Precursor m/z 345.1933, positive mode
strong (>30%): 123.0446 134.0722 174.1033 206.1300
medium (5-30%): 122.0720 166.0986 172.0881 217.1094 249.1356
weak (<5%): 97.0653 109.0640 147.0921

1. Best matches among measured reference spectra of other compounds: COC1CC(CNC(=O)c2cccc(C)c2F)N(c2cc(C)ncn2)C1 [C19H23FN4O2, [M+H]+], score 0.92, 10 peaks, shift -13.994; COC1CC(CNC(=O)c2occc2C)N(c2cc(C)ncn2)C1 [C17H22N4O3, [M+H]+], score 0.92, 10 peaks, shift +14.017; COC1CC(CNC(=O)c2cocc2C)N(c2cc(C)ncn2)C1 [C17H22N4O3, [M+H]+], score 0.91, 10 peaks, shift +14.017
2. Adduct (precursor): [M+H]+
3. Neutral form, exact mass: 344.1848
4. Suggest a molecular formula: C18H24N4O3
5. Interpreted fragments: 206.1300 C11H16N3O+, 174.1033 C10H12N3+, 166.0986 C8H12N3O+, 134.0722 C7H8N3+, 123.0446 C7H7O2+
6. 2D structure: COC1CC(CNC(=O)c2cc(C)c(C)o2)N(c2cc(C)ncn2)C1
7. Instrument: Bruker timsTOF Pro 2
8. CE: 40 eV
9. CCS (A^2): 186.0
